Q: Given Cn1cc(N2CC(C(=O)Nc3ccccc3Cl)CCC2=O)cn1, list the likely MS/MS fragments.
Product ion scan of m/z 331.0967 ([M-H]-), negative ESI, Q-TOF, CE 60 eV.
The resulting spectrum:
Less abundant [5-30%]: 95.0486 [C6H7O-] / 106.0408 [C5H4N3-] / 135.0449 / 150.0670 [C7H8N3O-]. Abundant [>30%]: 90.0340 [C6H4N-] / 108.0198 [C4H2N3O-] / 126.0112 [C6H5ClN-].
